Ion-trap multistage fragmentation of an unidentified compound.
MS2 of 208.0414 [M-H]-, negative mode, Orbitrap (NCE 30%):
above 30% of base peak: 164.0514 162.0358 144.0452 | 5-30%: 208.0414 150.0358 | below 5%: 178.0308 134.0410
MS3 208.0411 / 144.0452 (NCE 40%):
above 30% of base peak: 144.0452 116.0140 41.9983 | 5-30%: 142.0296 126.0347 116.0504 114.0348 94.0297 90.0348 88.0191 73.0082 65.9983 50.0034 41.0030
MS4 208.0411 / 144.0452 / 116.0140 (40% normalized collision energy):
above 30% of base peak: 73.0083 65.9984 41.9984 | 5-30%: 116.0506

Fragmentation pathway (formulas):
C10H7FNO3-, minus CHFO2 gives C9H6NO-, minus C2H4 gives C7H2NO-
Formula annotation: C10H8FNO3. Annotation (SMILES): O=C1CCc2cc(C(=O)O)c(F)cc2N1.
